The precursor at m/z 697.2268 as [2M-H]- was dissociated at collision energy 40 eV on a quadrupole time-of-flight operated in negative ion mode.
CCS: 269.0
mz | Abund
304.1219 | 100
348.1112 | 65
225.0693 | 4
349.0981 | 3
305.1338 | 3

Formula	C18H15N5O3
Groups	carboxylic acid; amide; benzene ring; pyridine
Smiles	O=C(Nc1cccc(-c2nc(C3CC3)n[nH]2)c1)c1ccnc(C(=O)O)c1
Name	4-{[3-(3-cyclopropyl-1H-1,2,4-triazol-5-yl)phenyl]carbamoyl}pyridine-2-carboxylic acid
